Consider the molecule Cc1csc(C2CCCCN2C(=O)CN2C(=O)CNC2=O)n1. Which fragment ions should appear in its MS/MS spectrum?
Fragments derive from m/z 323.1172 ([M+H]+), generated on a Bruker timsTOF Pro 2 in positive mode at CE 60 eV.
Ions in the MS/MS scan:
high:
138.0375 [C7H8NS+] 137.0300 [C7H7NS+] 112.0220 [C5H6NS+] 100.0217 [C4H6NS+] 85.0398 [C3H5N2O+] 84.0809 [C5H10N+] 70.0653 [C4H8N+]
mid:
166.0692 [C9H12NS+] 151.0445 150.0378 [C8H8NS+] 113.0319 73.0107
